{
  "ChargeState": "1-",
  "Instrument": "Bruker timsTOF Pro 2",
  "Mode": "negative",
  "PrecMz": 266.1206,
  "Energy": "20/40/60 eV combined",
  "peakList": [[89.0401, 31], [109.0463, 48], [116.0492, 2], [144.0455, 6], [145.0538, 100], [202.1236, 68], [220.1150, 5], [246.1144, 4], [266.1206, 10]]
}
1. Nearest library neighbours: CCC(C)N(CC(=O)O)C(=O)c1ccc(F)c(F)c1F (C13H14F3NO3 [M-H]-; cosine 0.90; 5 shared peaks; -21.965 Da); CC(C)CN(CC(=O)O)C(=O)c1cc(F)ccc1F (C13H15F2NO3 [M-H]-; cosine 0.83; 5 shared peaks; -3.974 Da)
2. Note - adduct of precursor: [M-H]-
3. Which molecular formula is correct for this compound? C14H18FNO3
4. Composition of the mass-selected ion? C14H17FNO3-
5. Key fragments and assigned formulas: 246.1144 C14H16NO3-; 220.1150 C13H15FNO-; 202.1236 C13H16NO-; 145.0538 C9H7NO-; 144.0455 C9H6NO-; 109.0463 C7H6F-; 89.0401 C7H5-
6. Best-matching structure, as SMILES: CCC(C)N(CC(=O)O)C(=O)c1ccc(C)cc1F
